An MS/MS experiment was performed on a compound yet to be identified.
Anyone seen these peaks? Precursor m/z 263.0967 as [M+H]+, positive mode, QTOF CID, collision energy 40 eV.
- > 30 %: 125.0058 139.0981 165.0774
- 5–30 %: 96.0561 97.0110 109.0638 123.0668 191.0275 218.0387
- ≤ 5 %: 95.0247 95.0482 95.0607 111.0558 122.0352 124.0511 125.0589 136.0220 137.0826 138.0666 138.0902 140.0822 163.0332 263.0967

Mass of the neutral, [M+H]+ basis: 263.0967 - 1.0073 = 262.0894 Da
Considering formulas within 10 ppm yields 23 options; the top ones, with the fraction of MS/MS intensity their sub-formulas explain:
C9H15FN4O2S -2.1 ppm, 94%
C12H14N4OS +2.3 ppm, 99%
C10H19N2O2PS -4.1 ppm, 46%
C11H19ClN2OS -4.7 ppm, 44%
C9H12F2N4O3 +6.4 ppm, 50%
The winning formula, C12H14N4OS, shows a +2.3 ppm deviation and RDBE 8.
Reading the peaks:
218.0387 C10H8N3OS+, loss of dimethylamine or ethylamine (C2H7N)
165.0774 C7H9N4O+, loss of C5H6S
139.0981 C6H11N4+, loss of C6H4OS
137.0826 C6H9N4+, loss of C6H6OS
125.0058 C6H5OS+, loss of C6H10N4
123.0668 C5H7N4+, loss of C7H8OS
97.0110 C5H5S+, loss of C7H10N4O
96.0561 C4H6N3+, loss of C8H9NOS
The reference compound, Cc1cscc1C(=O)Nc1cncnc1N(C)C, has the formula C12H14N4OS.
